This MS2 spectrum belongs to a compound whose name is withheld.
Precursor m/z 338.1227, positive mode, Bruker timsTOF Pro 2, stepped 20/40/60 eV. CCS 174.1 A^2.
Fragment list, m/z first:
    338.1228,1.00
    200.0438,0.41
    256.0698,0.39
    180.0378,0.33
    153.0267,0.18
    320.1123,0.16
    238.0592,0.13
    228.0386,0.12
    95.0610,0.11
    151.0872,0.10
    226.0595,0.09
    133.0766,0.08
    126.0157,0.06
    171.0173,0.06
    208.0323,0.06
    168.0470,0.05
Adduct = [M+H]+
Formula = C15H14F3N5O
Smiles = C1(c2cnn(C)c2)OCCC1Nc1nc(C(F)(F)F)ccc1C#N
